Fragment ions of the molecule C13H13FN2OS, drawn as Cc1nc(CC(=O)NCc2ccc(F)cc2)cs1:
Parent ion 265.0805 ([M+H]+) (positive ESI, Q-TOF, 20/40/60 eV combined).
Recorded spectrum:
70.996:22 83.030:100 109.046:999[C7H6F+] 112.022:146[C5H6NS+] 140.017:31[C6H6NOS+] 220.060:74 248.055:23[C13H11FNOS+] 265.081:135[C13H14FN2OS+]
